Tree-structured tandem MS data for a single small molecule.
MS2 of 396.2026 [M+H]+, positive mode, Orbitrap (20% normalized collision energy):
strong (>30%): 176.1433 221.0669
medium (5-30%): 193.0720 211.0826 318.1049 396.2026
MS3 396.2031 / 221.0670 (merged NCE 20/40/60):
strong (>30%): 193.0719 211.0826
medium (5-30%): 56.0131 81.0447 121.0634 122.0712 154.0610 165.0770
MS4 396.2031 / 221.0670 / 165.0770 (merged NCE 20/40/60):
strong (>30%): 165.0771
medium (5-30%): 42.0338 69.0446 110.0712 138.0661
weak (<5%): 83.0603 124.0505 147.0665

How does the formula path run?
C21H26N5O3+, minus C12H17N gives C9H9N4O3+, minus C2O2 gives C7H9N4O+
FORMULA: C21H25N5O3
SMILES: Cn1cnc2c1c(=O)n(CC(=O)N1CCCCC1Cc1ccccc1)c(=O)n2C
NAME: 1-[2-(2-benzylpiperidin-1-yl)-2-oxoethyl]-3,7-dimethyl-2,3,6,7-tetrahydro-1H-purine-2,6-dione
